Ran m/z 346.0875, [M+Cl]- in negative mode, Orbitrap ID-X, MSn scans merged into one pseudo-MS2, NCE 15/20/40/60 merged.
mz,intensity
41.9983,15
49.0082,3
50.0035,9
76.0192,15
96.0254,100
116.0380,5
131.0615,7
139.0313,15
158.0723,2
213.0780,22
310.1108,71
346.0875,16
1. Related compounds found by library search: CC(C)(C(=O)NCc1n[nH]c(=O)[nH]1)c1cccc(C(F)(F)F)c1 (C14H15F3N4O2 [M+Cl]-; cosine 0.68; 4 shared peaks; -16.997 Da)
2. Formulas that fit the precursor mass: C12H19F2NO6 (+0.2 ppm), C16H14FN5O (-0.4 ppm), C10H19ClF5N3 (-2.1 ppm), C15H18FNO5 (+3.9 ppm); 18 CHNOPSFCl formulas within 5 ppm
3. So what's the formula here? C16H14FN5O
4. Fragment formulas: 310.1108 C16H13FN5O-, 213.0780 C11H9N4O-, 139.0313 C6H4FN2O-, 96.0254 C5H3FN-, 76.0192 C5H2N-, 50.0035 C3N-, 41.9983 CNO-
5. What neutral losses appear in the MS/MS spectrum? ClH (hydrogen chloride) to 310.1108
6. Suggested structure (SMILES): Cn1cc(-c2ncccc2CNC(=O)c2cncc(F)c2)cn1
